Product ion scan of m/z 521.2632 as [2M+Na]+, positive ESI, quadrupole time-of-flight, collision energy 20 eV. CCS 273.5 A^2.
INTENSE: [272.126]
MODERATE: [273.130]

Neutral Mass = 249.1365
Formula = C14H19NO3
Fragments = 272.126 C14H19NNaO3+
Rdbe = 6
